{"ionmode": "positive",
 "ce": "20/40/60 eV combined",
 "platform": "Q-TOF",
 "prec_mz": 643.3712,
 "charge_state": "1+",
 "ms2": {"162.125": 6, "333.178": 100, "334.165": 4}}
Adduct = [2M+Na]+
Formula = C17H22N6
Precursor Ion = C34H44N12Na+
Groups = tertiary amine; benzene ring; pyrimidine
Smiles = CN(C)C(CNc1cc(C)nc2ncnn12)Cc1ccccc1
